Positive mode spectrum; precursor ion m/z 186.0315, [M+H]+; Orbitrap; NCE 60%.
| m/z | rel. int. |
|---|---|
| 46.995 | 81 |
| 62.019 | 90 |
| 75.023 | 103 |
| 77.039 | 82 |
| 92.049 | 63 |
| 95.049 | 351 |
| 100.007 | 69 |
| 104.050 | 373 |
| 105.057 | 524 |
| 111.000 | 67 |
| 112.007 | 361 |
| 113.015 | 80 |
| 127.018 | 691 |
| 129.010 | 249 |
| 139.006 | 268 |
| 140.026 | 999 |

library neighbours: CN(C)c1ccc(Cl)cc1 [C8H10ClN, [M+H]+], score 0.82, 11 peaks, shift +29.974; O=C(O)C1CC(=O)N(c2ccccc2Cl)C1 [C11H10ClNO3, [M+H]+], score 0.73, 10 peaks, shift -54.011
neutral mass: 185.0244
formula: C8H8ClNO2
fragments: 140.026 C7H7ClN+; 127.018 C6H6ClN+; 113.015 C6H6Cl+; 112.007 C6H5Cl+; 105.057 C7H7N+; 104.050 C7H6N+; 77.039 C6H5+; 75.023 C6H3+
smiles: O=C(O)CNc1ccc(Cl)cc1
